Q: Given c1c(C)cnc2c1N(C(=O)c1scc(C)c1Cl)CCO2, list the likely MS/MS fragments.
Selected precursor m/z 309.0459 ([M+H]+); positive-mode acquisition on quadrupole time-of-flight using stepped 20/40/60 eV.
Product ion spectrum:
Intense, above 30% of base peak: [158.9670 [C6H4ClOS+],309.0463 [C14H14ClN2O2S+]]
Moderate, 5-30%: [130.9720 [C5H4ClS+],86.9999]
Faint, below 5%: [78.9406,94.9953 [C5H3S+],109.0524]
Collision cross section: 165.9
